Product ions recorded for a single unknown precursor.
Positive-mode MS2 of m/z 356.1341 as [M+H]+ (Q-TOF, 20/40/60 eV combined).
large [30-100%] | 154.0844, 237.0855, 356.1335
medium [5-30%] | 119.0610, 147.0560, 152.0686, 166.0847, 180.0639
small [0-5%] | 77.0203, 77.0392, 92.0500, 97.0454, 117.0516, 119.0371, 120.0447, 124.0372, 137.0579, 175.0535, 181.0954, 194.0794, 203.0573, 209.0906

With [M+H]+ as the ion type, we get M = 356.1341 - 1.0073 = 355.1268.
Even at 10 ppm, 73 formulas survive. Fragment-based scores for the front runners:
C12H17F4N5O3 +0.2 ppm, 100%
C13H21F3N3O3P -1.2 ppm, 100%
C15H19F2N5OS -2.9 ppm, 100%
C15H16F3N5O2 +3.4 ppm, 100%
Although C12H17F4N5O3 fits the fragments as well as C15H16F3N5O2 does, the formula is C15H16F3N5O2 (+3.4 ppm, RDBE 9).
Diagnostic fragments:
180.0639 C7H9F3NO+, loss of C8H8N4O
166.0847 C7H11F3N+, loss of C8H6N4O2
154.0844 C6H11F3N+, loss of C9H6N4O2
152.0686 C6H9F3N+, loss of C9H8N4O2
117.0516 C6H7F2+, loss of C9H10FN5O2
Substructure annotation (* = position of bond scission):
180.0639 *C(=O)N1CCCC(C(F)(F)F)C1
154.0844 *N1CCCC(C(F)(F)F)C1
152.0686 *N1CCCC(C(F)(F)F)C1
It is 1-{2-oxo-2-[3-(trifluoromethyl)piperidin-1-yl]ethyl}-4-phenyl-4,5-dihydro-1H-1,2,3,4-tetrazol-5-one, C15H16F3N5O2; SMILES string O=C(Cn1nnn(-c2ccccc2)c1=O)N1CCCC(C(F)(F)F)C1.
